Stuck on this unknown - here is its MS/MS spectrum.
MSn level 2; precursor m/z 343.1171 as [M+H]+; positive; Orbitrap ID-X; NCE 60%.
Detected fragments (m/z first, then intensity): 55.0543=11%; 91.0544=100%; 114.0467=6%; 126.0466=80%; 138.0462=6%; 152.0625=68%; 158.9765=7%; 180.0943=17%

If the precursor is [M+H]+, then M = 343.1171 - 1.0073 = 342.1098 Da.
44 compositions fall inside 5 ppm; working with C15H14F4N4O (-1.6 ppm; RDBE 9).
Fragment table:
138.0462 C6H5FN3+, loss of C9H10F3NO
126.0466 C5H5FN3+, loss of C10H10F3NO
114.0467 C4H5FN3+, loss of C11H10F3NO
55.0543 C4H7+, loss of C11H8F4N4O
Here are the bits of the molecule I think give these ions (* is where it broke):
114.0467 *N(*)c1ncc(F)cn1
The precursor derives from 5-fluoro-2-[3-({[6-(trifluoromethyl)pyridin-2-yl]oxy}methyl)pyrrolidin-1-yl]pyrimidine (C15H14F4N4O), SMILES Fc1cnc(N2CCC(COc3cccc(C(F)(F)F)n3)C2)nc1.
